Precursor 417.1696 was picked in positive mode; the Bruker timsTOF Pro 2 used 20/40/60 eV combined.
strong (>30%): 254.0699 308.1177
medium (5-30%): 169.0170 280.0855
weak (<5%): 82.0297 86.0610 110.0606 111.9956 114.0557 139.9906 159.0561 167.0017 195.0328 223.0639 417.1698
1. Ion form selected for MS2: [M+H]+
2. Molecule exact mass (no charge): 416.1615
3. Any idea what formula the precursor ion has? C21H26ClN4O3+
4. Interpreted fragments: 280.0855 C13H15ClN3O2+, 254.0699 C11H13ClN3O2+, 169.0170 C7H6ClN2O+
5. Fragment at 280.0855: C13H15ClN3O2+
6. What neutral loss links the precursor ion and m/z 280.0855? C8H11NO
7. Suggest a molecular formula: C21H25ClN4O3
8. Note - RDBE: 11
9. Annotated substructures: amide; pyridine; piperidine; morpholine; aryl chloride
10. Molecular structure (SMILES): Cc1ccnc(OC2CCN(c3ncc(C(=O)N4CCOCC4)cc3Cl)CC2)c1
11. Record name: 4-(5-chloro-6-{4-[(4-methylpyridin-2-yl)oxy]piperidin-1-yl}pyridine-3-carbonyl)morpholine
